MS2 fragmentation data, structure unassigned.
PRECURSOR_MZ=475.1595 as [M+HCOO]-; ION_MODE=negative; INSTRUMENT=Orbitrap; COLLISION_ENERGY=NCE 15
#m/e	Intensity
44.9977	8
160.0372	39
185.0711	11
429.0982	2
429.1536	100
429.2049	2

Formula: C22H21F3N4O2
Smiles: Cc1ccc(-c2ccc(=O)n(CCCNC(=O)Nc3cccc(C(F)(F)F)c3)n2)cc1
